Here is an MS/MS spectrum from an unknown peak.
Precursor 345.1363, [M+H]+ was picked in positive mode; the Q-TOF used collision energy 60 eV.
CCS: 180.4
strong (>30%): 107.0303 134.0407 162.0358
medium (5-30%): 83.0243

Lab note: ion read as [M+H]+, so M = 345.1363 - 1.0073 = 344.1290 Da.
Of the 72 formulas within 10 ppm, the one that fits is C17H17FN4O3 (+1.6 ppm, RDBE 11).
Main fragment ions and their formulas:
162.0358 C9H5FNO+, loss of C8H13N3O2
134.0407 C8H5FN+, loss of C9H13N3O3
83.0243 C3H3N2O+, loss of C14H15FN2O2
ID: Fc1ccc2[nH]c(C(=O)N3CC(C)OC(c4nc(C)no4)C3)cc2c1  FORMULA: C17H17FN4O3
